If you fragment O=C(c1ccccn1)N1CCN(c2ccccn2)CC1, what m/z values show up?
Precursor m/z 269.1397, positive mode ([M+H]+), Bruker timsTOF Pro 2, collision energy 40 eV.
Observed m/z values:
78.034 (100, C5H4N+), 105.046 (37, C6H5N2+), 106.029 (25, C6H4NO+), 121.077 (48, C7H9N2+), 145.076 (5, C9H9N2+), 149.072 (32, C8H9N2O+)
CCS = 154.1
